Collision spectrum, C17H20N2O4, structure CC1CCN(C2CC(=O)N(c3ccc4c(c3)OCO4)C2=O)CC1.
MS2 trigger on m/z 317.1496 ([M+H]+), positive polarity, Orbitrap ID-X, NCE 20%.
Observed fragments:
317.149:100 289.155:37 126.128:8 164.034:5 152.107:5
